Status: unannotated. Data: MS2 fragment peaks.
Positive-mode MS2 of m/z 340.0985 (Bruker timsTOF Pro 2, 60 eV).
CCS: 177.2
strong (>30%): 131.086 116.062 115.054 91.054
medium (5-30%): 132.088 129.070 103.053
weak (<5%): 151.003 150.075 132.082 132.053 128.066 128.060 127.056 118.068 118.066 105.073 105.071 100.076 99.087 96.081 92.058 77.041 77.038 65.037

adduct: [M+Na]+
formula: C17H19NO3S
smiles: COc1ccc(S(=O)(=O)NC2CCc3cc(C)ccc32)cc1
